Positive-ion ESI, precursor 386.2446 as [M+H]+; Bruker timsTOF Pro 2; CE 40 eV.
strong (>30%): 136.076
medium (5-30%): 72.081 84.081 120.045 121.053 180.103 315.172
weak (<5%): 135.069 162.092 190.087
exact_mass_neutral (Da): 385.2365
Precursor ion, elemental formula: C22H32N3O3+
Exercise: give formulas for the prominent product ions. 180.103 C10H14NO2+; 136.076 C8H10NO+; 121.053 C7H7NO+
What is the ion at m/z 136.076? C8H10NO+
Anyone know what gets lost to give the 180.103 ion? C12H18N2O
Informative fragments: 84.081 = tetrahydropyridinium (piperidine type)
What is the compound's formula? C22H31N3O3
Total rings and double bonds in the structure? 9
Groups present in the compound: amide; lactam; methoxy; tertiary amine; benzene ring; piperidine; pyrrolidine
Deduced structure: COc1ccccc1N1CC(C(=O)N2CCC(C)(N3CCCC3)CC2)CC1=O
Compound: 1-(2-methoxyphenyl)-4-[4-methyl-4-(pyrrolidin-1-yl)piperidine-1-carbonyl]pyrrolidin-2-one
